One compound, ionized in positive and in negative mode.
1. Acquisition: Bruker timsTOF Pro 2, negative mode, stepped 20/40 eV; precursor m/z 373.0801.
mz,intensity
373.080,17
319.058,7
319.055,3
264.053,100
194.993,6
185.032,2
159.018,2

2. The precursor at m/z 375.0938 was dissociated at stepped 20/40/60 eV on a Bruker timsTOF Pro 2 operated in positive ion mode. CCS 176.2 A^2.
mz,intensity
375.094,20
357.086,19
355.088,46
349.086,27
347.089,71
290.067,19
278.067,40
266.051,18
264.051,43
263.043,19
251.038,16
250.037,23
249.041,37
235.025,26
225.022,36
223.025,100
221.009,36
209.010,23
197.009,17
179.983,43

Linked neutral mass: 374.0874 from 373.0801 as [M-H]-, 374.0865 from 375.0938 as [M+H]+
FORMULA: C14H14ClF3N6O
FRAGMENTS: from the [M+H]+ precursor, 355.088 C14H14ClF2N6O+, 278.067 C11H12ClF3N3+, 264.051 C10H10ClF3N3+, 223.025 C8H7ClF3N2+, 179.983 C6H2ClF3N+
SMILES: O=C(Cn1ccnn1)N1CCN(c2ncc(C(F)(F)F)cc2Cl)CC1
